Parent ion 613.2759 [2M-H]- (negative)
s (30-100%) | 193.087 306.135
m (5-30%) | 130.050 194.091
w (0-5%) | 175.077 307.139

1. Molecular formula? C16H21NO5
2. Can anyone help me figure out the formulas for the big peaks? 306.135 C16H20NO5-; 130.050 C5H8NO3-
3. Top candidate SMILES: COc1ccc(CCCC(=O)N2CCOCC2C(=O)O)cc1
4. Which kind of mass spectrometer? Bruker timsTOF Pro 2
5. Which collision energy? 40 eV
6. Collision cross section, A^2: 237.4
